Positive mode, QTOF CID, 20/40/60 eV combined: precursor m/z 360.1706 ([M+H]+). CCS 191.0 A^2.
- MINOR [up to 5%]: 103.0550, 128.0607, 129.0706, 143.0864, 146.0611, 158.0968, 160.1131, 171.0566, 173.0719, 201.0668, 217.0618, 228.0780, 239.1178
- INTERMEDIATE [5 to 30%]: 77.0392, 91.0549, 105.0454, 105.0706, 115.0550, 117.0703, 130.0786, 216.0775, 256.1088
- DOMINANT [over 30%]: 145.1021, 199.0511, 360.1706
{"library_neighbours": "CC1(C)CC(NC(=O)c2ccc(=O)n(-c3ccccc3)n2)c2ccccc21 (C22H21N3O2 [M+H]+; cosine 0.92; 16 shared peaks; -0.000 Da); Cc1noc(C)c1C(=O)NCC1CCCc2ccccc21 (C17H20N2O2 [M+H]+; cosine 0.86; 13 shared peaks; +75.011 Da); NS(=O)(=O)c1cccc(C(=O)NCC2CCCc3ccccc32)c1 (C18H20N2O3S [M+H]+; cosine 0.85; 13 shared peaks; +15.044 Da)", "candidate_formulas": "C22H21N3O2 (-0.1 ppm), C16H26ClF4NO (-1.6 ppm), C13H27ClFN3O5 (+2.8 ppm), C20H20F3N3 (+6.7 ppm); 64 CHNOPSFCl formulas within 10 ppm", "formula": "C22H21N3O2", "fragments": "199.0511 C11H7N2O2+; 145.1021 C11H13+; 130.0786 C10H10+; 117.0703 C9H9+; 115.0550 C9H7+; 105.0706 C8H9+; 91.0549 C7H7+; 77.0392 C6H5+", "diagnostic_ions": "91.0549 = benzyl/tropylium, 77.0392 = phenyl", "smiles": "CCC1Cc2ccccc2CN1C(=O)c1ccc(=O)n(-c2ccccc2)n1"}
